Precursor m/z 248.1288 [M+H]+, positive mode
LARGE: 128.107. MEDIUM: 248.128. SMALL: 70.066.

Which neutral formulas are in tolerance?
C14H17NO3 (+2.8 ppm), C12H19F2NS (+3.6 ppm), C9H17F4NO2 (+8.0 ppm); 9 CHNOPSFCl formulas within 10 ppm
Which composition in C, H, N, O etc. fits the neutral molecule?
C14H17NO3
Molecular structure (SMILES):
COC1CN(C(=O)c2ccccc2OC2CC2)C1
Instrument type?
Bruker timsTOF Pro 2
Which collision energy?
20 eV
CCS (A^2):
153.2
